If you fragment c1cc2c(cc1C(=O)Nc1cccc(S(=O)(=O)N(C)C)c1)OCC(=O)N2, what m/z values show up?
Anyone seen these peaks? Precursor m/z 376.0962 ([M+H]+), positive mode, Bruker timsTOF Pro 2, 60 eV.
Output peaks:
92.0496 / 7 (C6H6N+); 105.0333 / 3 (C7H5O+); 106.0290 / 8 (C6H4NO+); 120.0448 / 7 (C7H6NO+); 148.0401 / 33 (C8H6NO2+); 176.0350 / 100 (C9H6NO3+); 191.0604 / 3 (C13H7N2+); 209.0716 / 3 (C13H9N2O+)
Collision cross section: 193.2
